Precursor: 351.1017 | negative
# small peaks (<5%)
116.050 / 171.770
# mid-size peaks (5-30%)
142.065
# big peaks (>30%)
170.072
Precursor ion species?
[M-H]-
Possible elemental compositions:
C19H17ClN4O (-0.3 ppm), C17H21FN2OS2 (+3.0 ppm), C14H23ClFN2O3P (-8.3 ppm); 101 CHNOPSFCl formulas within 10 ppm
Which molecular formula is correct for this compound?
C19H17ClN4O
What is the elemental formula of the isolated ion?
C19H16ClN4O-
Formula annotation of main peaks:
170.072 C10H8N3-; 142.065 C10H8N-
Sum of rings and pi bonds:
13
Compound:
1-(6-chloro-2,3-dihydro-1H-indol-1-yl)-2-(4-methyl-5-phenyl-4H-1,2,4-triazol-3-yl)ethan-1-one
Give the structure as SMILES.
Cn1c(CC(=O)N2CCc3ccc(Cl)cc32)nnc1-c1ccccc1
MS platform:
Bruker timsTOF Pro 2
Energy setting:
60 eV
Collision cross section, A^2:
190.3
